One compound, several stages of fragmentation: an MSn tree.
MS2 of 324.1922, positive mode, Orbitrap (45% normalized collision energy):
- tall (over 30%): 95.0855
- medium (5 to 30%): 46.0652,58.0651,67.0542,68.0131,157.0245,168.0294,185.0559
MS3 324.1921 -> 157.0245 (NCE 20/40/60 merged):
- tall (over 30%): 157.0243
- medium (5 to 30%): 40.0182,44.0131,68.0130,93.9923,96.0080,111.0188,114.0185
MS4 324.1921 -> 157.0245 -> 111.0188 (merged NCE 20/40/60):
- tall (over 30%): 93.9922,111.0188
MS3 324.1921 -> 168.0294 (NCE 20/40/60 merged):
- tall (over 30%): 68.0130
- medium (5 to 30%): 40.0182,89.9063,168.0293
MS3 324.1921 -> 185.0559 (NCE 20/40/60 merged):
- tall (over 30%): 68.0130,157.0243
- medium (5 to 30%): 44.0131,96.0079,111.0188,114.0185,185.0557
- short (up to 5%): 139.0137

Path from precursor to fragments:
C16H26N3O4+ -(C11H21N)-> C5H5N2O4+ -(CH2O2)-> C4H3N2O2+
C16H26N3O4+ -(C9H20N2)-> C7H6NO4+
C16H26N3O4+ -(C9H17N)-> C7H9N2O4+
Question: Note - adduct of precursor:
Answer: [M+H]+
Question: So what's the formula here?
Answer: C16H25N3O4
Question: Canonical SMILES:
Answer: CCOC(=O)c1cc(C(=O)NCC2(CN(C)C)CCCC2)on1
